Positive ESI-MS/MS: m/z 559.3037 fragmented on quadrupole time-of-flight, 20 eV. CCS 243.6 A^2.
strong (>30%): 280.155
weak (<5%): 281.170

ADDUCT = [2M+H]+
NEUTRAL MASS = 279.1471
FORMULA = C15H21NO4
